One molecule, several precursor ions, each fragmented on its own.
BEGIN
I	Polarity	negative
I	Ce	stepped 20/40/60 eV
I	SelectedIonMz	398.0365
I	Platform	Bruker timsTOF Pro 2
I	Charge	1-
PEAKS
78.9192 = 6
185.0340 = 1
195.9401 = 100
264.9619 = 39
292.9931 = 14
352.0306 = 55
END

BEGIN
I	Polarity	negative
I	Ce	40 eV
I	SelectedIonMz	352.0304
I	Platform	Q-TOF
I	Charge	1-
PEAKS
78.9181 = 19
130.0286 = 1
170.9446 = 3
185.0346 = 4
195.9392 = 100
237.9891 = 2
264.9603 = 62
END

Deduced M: 353.0383 from 398.0365 as [M+HCOO]-; 353.0377 from 352.0304 as [M-H]-.
Q: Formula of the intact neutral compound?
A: C14H16BrN3O3
Q: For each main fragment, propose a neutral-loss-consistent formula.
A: from the [M-H]- precursor, 264.9603 C10H6BrN2O2-, 195.9392 C7H3BrNO-, 78.9181 Br-
Q: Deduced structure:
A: OC1(CC(N)=O)CCCN(c2noc3ccc(Br)cc23)C1
Q: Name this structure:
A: 2-[1-(5-bromo-1,2-benzoxazol-3-yl)-3-hydroxypiperidin-3-yl]acetamide
